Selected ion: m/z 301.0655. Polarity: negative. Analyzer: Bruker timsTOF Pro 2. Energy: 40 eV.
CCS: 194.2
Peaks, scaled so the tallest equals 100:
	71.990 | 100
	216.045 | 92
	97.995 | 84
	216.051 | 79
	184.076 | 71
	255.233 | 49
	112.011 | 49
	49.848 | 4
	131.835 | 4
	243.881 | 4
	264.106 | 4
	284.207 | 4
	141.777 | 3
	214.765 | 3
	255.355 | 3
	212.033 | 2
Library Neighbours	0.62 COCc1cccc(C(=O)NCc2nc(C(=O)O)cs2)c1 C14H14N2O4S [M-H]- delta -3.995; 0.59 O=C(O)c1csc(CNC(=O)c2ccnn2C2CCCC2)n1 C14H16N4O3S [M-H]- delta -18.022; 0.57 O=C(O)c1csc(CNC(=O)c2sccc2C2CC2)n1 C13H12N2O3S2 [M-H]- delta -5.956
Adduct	[M-H]-
Formula	C15H14N2O3S
Fragments	112.011 C4H4N2S-
Smiles	O=C(NCc1nc(C(=O)O)cs1)c1ccc2c(c1)CCC2
